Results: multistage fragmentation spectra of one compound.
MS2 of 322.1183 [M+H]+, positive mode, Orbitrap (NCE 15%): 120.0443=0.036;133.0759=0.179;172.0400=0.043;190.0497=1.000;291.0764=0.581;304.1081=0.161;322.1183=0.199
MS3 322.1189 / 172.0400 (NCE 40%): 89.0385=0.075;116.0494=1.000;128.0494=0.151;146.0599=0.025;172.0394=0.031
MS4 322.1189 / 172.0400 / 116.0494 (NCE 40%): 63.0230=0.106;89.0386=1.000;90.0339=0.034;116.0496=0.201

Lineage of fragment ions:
C18H16N3O3+, minus C8H10N2O gives C10H6NO2+, minus C2O2 gives C8H6N+
{"formula": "C18H15N3O3", "smiles": "CNC(=O)c1cccc(NC(=O)c2cc3ccccc3[nH]c2=O)c1"}
